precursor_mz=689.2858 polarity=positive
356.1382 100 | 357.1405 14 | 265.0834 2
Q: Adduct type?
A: [2M+Na]+
Q: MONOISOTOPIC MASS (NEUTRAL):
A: 333.1477
Q: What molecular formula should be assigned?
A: C20H19N3O2
Q: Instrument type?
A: Bruker timsTOF Pro 2
Q: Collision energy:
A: 60 eV
Q: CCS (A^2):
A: 276.2
